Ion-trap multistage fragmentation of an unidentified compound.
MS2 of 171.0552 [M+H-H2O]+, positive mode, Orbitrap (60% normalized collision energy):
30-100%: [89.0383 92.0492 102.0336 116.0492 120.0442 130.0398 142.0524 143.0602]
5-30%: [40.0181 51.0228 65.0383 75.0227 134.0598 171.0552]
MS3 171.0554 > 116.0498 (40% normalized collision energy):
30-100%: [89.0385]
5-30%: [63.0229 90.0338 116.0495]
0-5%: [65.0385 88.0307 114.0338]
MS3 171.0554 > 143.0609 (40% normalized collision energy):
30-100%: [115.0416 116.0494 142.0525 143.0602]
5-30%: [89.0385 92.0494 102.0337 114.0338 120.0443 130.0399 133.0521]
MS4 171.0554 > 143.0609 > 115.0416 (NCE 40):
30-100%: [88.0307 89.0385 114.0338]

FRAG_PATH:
C10H7N2O+ -(C2HNO)-> C8H6N+
C10H7N2O+ -(CO)-> C9H7N2+ -(CH2N)-> C8H5N+
{"formula": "C10H8N2O2", "name": "2-(1H-imidazol-2-yl)benzoic acid", "smiles": "O=C(O)c1ccccc1-c1ncc[nH]1"}
